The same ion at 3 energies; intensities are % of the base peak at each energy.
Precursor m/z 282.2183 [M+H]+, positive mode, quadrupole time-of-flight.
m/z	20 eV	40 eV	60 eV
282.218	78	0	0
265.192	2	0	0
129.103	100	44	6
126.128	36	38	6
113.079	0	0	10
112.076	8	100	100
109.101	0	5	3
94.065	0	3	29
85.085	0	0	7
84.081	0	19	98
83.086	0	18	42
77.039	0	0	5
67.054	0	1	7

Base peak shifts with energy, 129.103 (C6H13N2O+) first, then 112.076 (C6H10NO+) at the top of the ramp.
FRAGMENTS: 129.103 C6H13N2O+, 126.128 C8H16N+, 112.076 C6H10NO+, 94.065 C6H8N+, 84.081 C5H10N+, 83.086 C6H11+
FORMULA: C15H27N3O2
SMILES: NC(=O)C1CCN(C(=O)C(N)CC2CCCCC2)CC1
NAME: 1-(2-amino-3-cyclohexylpropanoyl)piperidine-4-carboxamide
